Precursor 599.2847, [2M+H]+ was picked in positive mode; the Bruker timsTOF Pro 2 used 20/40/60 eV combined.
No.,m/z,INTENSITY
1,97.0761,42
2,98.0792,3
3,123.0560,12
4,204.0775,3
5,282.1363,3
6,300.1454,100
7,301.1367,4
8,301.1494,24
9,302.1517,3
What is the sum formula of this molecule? C15H17N5O2. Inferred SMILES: Cc1c(C(=O)Nc2cccc(N3CCNC3=O)c2)cnn1C.
